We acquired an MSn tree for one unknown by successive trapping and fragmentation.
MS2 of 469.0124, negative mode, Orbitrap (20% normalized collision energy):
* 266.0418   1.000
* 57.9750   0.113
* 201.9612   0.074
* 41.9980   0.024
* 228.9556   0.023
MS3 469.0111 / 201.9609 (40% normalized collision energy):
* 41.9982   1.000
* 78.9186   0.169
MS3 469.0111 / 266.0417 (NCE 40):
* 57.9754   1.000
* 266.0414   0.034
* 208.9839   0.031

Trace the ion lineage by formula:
C16H18BrN6O2S2-, minus C5H6BrN3O gives C11H12N3OS2-
{"adduct": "[M-H]-", "formula": "C16H19BrN6O2S2", "smiles": "CCN1CCc2c(sc(NC(=S)NC(=O)c3c(Br)cnn3C)c2C(N)=O)C1"}
